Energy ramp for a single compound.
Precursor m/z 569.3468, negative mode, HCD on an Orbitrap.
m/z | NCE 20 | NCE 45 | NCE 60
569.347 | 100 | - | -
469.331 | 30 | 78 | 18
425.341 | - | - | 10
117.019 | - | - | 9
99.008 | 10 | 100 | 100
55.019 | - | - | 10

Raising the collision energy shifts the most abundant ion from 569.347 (C34H49O7-) to 99.008 (C4H3O3-).
What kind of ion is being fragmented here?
[M-H]-
Neutral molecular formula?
C34H50O7
Can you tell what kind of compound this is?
Lipids and lipid-like molecules > Prenol lipids > Triterpenoids
Top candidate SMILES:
CC1(C(=O)O)CCC2(C)CCC3(C)C(=CC(=O)C4C5(C)CCC(OC(=O)CCC(=O)O)C(C)(C)C5CCC43C)C2C1
Substance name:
carbenoxolone
